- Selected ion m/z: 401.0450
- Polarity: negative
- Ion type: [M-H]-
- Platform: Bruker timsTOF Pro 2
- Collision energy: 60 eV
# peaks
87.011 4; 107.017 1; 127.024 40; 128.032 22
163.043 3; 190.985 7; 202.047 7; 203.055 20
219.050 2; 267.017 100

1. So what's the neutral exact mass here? 402.0520
2. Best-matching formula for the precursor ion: C16H15F2N2O4S2-
3. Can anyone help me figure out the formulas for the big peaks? 128.032 C6H4F2N-
4. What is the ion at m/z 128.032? C6H4F2N-
5. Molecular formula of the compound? C16H16F2N2O4S2
6. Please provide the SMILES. O=S(=O)(Nc1cc(F)cc(F)c1)c1ccc(S(=O)(=O)N2CCCC2)cc1
7. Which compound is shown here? N-(3,5-difluorophenyl)-4-(pyrrolidine-1-sulfonyl)benzene-1-sulfonamide
